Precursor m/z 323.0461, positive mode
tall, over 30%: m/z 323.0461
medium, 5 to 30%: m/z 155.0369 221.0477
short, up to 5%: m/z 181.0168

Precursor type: [M+H]+
What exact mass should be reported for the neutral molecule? 322.0388
Formula: C14H12Cl2N4O
Assigned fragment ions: 221.0477 C11H10ClN2O+, 155.0369 C7H8ClN2+
How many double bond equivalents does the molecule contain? 10
Molecular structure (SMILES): Clc1ccc2oc(N3CC(Cn4cc(Cl)cn4)C3)nc2c1
Which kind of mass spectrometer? Orbitrap ID-X
Collision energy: 20% (normalized)
